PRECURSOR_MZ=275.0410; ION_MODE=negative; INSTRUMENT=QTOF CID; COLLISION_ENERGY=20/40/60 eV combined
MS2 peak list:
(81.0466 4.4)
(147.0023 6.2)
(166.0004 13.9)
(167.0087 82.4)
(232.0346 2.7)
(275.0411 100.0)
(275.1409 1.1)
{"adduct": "[M-H]-", "formula": "C12H9FN4OS", "smiles": "Cn1cc(C(=O)Nc2nc3ccc(F)cc3s2)cn1"}
